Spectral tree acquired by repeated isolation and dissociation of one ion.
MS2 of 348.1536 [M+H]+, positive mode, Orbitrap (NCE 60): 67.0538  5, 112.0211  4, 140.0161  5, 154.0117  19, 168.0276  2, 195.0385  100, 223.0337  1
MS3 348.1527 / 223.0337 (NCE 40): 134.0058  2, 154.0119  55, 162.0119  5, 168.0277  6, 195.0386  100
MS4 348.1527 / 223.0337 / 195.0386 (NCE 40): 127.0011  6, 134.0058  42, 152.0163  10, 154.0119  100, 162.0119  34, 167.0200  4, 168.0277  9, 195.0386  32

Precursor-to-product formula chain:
C18H23FN3OS+, minus C8H15N gives C10H8FN2OS+, minus CO gives C9H8FN2S+
Elemental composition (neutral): C18H22FN3OS. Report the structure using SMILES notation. CN(CC(=O)NCCC1=CCCCC1)c1nc2c(F)cccc2s1.
